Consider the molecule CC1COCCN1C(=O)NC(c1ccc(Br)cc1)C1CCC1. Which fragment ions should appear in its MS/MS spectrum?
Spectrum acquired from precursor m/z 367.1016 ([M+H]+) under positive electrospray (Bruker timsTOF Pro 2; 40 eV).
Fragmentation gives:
102.0923 = 8 [C5H12NO+], 129.0705 = 4, 143.0865 = 2 [C11H11+], 144.0942 = 9 [C11H12+], 168.9652 = 100 [C7H6Br+], 223.0120 = 3 [C11H12Br+]
Ion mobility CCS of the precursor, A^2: 180.9
